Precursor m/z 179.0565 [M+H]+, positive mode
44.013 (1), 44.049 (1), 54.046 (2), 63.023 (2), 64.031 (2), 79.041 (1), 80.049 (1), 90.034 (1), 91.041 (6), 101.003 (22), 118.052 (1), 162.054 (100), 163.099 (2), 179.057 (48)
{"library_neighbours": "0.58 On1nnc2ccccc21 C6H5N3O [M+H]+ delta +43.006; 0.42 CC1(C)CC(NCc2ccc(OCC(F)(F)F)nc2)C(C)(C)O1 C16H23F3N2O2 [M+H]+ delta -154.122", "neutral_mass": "178.0491", "candidate_formulas": "C7H6N4O2 (+0.8 ppm), C7H14OS2 (+3.5 ppm)", "formula": "C7H6N4O2", "fragments": "162.054 C7H6N4O+", "groups": "benzene ring", "smiles": "c1cccc2c1[n+]([O-])c(N)n[n+]2[O-]", "name": "Tirapazamine", "instrument": "Orbitrap ID-X", "collision_energy": "merged NCE 20/30/60"}
